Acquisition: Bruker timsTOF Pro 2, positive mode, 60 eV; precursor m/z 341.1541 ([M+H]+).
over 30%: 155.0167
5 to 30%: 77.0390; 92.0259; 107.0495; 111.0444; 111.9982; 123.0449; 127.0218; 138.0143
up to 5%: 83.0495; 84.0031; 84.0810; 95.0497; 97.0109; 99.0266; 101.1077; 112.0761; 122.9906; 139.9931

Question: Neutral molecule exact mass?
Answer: 340.1457
Question: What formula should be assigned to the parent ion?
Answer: C16H25N2O4S+
Question: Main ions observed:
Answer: 155.0167 C7H7O2S+; 138.0143 C7H6OS+; 127.0218 C6H7OS+; 92.0259 C6H4O+; 77.0390 C6H5+
Question: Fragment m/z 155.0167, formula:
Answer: C7H7O2S+
Question: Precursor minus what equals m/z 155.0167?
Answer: C9H18N2O2
Question: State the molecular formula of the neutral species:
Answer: C16H24N2O4S
Question: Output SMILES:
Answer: COc1ccc(S(=O)(=O)CC(C)C(=O)N2CCNC(C)C2)cc1
